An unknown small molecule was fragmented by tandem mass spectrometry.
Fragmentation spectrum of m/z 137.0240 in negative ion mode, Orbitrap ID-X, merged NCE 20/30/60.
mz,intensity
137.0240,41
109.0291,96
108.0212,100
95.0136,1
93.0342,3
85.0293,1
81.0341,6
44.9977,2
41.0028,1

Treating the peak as [M-H]- leaves a neutral of 137.0240 + 1.0073 = 138.0313 Da.
Q: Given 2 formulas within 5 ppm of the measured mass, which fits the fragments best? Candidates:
C5H8F2S -1.5 ppm, 0%
C7H6O3 -3.0 ppm, 100%
Second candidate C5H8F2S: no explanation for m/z 108.0212. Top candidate C7H6O3: C6H4O2-.
Preferred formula C7H6O3 -- -3.0 ppm, RDBE 5, strongest fragment support.
Fragment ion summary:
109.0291 C6H5O2-, loss of carbon monoxide (CO)
108.0212 C6H4O2-, loss of CHO
81.0341 C5H5O-, loss of C2O2
The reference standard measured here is 2,5-Dihydroxybenzaldehyde, C7H6O3, O=Cc1cc(O)ccc1O.
Structural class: Carbonyl compounds
Known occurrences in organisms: Penicillium griseofulvum, Homo sapiens and others
